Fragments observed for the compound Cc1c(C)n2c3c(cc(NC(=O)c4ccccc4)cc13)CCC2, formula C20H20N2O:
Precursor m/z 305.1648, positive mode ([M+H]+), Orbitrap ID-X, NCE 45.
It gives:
105.0334  100 = C7H5O+
202.1228  96
187.0993  31
305.1649  29 = C20H21N2O+
184.1122  27 = C13H14N+
287.1546  22 = C20H19N2+
199.1230  21 = C13H15N2+
174.0915  19
290.1417  17 = C19H18N2O+
200.1303  16 = C13H16N2+
174.1279  11
277.1338  9 = C18H17N2O+
